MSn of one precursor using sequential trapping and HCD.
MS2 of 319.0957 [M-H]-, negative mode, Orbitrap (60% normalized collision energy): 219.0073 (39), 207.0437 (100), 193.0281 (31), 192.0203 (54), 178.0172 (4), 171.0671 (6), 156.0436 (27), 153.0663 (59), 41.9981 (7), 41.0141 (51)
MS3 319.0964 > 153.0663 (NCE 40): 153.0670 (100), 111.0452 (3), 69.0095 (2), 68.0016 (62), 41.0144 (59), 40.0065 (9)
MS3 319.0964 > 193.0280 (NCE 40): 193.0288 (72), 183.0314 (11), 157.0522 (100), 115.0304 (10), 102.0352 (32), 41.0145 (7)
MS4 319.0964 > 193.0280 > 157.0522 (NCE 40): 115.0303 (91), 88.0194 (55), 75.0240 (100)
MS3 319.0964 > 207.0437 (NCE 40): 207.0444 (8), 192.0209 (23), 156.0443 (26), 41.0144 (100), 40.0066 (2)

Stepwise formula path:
C15H16ClN4O2- -(C7H10O2)-> C8H6ClN4- -(ClH)-> C8H5N4-
C15H16ClN4O2- -(C6H8O2)-> C9H8ClN4-
What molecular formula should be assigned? C15H17ClN4O2. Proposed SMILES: Cn1nc(-c2ccccc2Cl)nc1NC(=O)C1CCOCC1. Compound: N-[3-(2-chlorophenyl)-1-methyl-1H-1,2,4-triazol-5-yl]oxane-4-carboxamide.
